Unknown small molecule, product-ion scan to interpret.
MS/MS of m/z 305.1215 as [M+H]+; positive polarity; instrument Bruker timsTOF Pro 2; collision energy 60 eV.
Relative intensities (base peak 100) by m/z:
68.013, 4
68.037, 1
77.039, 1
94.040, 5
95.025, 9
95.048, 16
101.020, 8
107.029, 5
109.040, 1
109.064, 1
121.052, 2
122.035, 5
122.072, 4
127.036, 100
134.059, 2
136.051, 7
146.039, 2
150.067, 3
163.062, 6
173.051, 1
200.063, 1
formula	C15H14F2N4O
smiles	Nc1ncncc1C(=O)N(Cc1c(F)cccc1F)C1CC1
